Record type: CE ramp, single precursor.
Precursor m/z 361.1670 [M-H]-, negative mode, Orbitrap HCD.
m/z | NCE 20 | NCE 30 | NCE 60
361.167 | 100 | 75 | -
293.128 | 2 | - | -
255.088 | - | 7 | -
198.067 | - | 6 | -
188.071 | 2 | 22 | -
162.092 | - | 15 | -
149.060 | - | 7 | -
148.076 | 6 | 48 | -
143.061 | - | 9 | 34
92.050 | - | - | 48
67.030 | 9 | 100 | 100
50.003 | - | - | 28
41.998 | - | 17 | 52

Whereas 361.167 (C21H21N4O2-) is the most intense fragment under gentle conditions, 67.030 (C3H3N2-) prevails under harsh ones.
Fragmentation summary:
188.071 C11H10NO2-; 162.092 C10H12NO-; 148.076 C9H10NO-; 143.061 C9H7N2-; 67.030 C3H3N2-; 50.003 C3N-; 41.998 CNO-
What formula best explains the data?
C21H22N4O2
Write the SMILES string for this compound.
Cc1cc(C)cc(C(=O)NCC(=O)NCc2ccccc2-n2ccnc2)c1
